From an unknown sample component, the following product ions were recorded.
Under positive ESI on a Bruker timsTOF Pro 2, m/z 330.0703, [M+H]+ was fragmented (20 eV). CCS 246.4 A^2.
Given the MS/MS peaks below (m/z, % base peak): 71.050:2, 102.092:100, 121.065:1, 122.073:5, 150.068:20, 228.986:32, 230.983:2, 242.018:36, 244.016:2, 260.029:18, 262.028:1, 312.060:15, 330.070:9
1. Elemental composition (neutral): C14H20BrNO3
2. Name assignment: N-[1-(2-bromo-5-methoxyphenyl)-2-hydroxyethyl]-N-methylbutanamide
3. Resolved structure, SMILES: CCCC(=O)N(C)C(CO)c1cc(OC)ccc1Br
